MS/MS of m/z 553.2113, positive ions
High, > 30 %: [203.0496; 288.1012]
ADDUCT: [2M+Na]+
FORMULA: C14H16FNO3
INSTRUMENT: Bruker timsTOF Pro 2
COLLISION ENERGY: stepped 20/40/60 eV
CCS: 218.8
